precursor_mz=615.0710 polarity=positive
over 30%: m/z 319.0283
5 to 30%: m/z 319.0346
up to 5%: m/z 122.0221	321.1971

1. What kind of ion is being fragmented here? [2M+Na]+
2. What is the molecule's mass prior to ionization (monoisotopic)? 296.0402
3. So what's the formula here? C11H12N4O2S2
4. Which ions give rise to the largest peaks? 122.0221 C4H5NNaO2+
5. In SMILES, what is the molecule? CC(=O)NCC(=O)Nc1nc(-c2sccc2C)ns1
6. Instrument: Bruker timsTOF Pro 2
7. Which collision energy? 20/40/60 eV combined
8. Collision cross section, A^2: 219.6
